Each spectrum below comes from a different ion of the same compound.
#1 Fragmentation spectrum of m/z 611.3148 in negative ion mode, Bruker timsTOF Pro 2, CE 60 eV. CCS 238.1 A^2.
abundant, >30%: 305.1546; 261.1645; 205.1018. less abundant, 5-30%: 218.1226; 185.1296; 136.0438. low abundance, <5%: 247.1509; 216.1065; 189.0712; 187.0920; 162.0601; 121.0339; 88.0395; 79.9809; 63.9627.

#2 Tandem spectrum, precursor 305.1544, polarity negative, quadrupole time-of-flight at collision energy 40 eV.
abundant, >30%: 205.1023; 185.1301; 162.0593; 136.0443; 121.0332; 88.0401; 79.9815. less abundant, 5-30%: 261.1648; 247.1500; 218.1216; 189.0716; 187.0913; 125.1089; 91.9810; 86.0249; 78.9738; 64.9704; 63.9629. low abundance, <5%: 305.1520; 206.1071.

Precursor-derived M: 306.1610 from 611.3148 as [2M-H]-, 306.1617 from 305.1544 as [M-H]-.
{"formula": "C13H26N2O4S", "fragments": "from the [2M-H]- precursor, 261.1645 C12H25N2O2S-; 218.1226 C10H20NO2S-; 205.1018 C8H17N2O2S-; 185.1296 C9H17N2O2-; 136.0438 C4H10NO2S-", "smiles": "CCCCS(=O)(=O)N1CCCC(N(C)CC(=O)O)CC1", "name": "2-{[1-(butane-1-sulfonyl)azepan-4-yl](methyl)amino}acetic acid"}
